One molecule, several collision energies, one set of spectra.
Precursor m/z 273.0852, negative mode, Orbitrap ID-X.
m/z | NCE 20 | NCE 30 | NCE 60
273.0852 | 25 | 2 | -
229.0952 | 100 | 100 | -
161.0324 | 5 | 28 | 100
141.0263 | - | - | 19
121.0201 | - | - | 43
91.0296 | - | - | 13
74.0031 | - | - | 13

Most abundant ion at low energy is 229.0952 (C11H12F3N2-); at high energy it is 161.0324 (C6H4F3N2-).
Precursor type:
[M-H]-
Dominant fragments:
229.0952 C11H12F3N2-, 161.0324 C6H4F3N2-, 141.0263 C6H3F2N2-, 121.0201 C6H2FN2-, 91.0296 C5H3N2-, 74.0031 C5N-
Formula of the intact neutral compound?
C12H13F3N2O2
What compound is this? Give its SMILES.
CC1CN(c2ncccc2C(F)(F)F)CC1C(=O)O
